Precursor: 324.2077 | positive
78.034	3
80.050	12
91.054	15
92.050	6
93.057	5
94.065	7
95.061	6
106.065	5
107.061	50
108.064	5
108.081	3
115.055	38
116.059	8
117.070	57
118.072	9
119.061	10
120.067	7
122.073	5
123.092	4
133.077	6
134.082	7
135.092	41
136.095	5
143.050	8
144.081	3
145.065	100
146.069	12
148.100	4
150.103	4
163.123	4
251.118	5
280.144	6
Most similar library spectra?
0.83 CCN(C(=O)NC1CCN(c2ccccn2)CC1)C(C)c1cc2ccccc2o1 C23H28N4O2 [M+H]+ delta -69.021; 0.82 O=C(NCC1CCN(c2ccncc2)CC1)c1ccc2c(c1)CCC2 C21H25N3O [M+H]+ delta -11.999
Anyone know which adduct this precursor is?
[M+H]+
Calc. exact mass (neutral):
323.1998
Formula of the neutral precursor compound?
C20H25N3O
Which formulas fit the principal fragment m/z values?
145.065 C10H9O+, 135.092 C8H11N2+, 117.070 C9H9+, 115.055 C9H7+, 107.061 C6H7N2+
Structurally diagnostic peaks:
91.054 = benzyl/tropylium
Functional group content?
amide; benzene ring; pyridine
Enter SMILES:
CCN(CC)c1ccc(CNC(=O)c2ccc3c(c2)CCC3)cn1
MS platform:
Bruker timsTOF Pro 2
Energy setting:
60 eV
CCS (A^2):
191.7
